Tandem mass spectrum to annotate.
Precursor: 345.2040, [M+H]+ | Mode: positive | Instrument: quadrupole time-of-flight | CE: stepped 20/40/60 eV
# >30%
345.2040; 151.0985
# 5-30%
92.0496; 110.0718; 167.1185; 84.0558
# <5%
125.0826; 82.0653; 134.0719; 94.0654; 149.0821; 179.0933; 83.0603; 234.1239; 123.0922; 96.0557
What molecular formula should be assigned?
C17H24N6O2
Deduced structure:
COCCN(Cc1cccnc1)C(=O)C1Cn2c(C)nnc2CN1C
